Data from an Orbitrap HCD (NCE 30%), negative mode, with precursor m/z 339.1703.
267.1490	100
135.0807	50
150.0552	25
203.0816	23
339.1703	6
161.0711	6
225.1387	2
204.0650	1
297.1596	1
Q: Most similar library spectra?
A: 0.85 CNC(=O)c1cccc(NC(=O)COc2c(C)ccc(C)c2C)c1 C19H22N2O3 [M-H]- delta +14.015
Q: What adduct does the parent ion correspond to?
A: [M-H]-
Q: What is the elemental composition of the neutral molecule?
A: C20H24N2O3
Q: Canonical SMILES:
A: CC(=O)Nc1cccc(NC(=O)C(C)Oc2ccc(C(C)C)cc2)c1
Q: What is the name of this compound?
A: N-[3-(acetylamino)phenyl]-2-(4-isopropylphenoxy)propanamide
